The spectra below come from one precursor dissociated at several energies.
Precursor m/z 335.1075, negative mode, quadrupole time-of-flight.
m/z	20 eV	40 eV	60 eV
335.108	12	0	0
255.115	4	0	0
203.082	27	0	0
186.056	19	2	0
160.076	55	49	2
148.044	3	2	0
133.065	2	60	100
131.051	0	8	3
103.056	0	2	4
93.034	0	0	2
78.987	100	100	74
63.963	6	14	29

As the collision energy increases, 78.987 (CH3O2S-) gives way to 133.065 (C9H9O-) as the dominant ion.
1. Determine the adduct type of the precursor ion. [M-H]-
2. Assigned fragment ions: 203.082 C11H11N2O2-, 186.056 C11H8NO2-, 160.076 C10H10NO-, 133.065 C9H9O-, 78.987 CH3O2S-, 63.963 O2S-
3. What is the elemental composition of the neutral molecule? C16H20N2O4S
4. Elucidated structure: Cc1c(CNC(=O)N2CCC(S(C)(=O)=O)C2)oc2ccccc12
